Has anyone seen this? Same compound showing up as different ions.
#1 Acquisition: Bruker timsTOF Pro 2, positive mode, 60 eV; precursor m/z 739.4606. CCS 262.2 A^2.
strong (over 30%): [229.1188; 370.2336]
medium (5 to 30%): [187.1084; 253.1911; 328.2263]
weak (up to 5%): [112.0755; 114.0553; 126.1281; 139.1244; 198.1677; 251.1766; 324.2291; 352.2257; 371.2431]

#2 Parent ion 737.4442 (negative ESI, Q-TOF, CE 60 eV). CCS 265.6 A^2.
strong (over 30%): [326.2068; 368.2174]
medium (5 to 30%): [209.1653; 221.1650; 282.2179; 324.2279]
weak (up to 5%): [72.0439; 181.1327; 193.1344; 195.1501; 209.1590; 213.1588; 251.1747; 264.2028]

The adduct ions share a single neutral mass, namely 369.2267 from 739.4606 as [2M+H]+, 369.2257 from 737.4442 as [2M-H]-.
1. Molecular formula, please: C18H31N3O5
2. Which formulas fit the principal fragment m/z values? from the [2M-H]- precursor, 368.2174 C18H30N3O5-; 326.2068 C16H28N3O4-; 324.2279 C17H30N3O3-; 282.2179 C15H28N3O2-; 209.1653 C12H21N2O-
3. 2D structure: CC(=O)N(CC(=O)O)CC1CN(CC(=O)NC2CCC(C)CC2)CCO1
